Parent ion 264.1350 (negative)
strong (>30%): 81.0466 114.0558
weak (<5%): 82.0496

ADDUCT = [M-H]-
CANDIDATE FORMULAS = C13H19N3O3 (-1.4 ppm), C8H20ClN7O (+1.8 ppm), C11H24NO4P (-7.6 ppm), C12H24ClNO3 (-8.3 ppm); 10 CHNOPSFCl formulas within 10 ppm
FORMULA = C13H19N3O3
SMILES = Cc1nccn1CCCC(=O)N1CCC(C(=O)O)C1
INSTRUMENT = Bruker timsTOF Pro 2
COLLISION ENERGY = 40 eV
CCS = 164.7
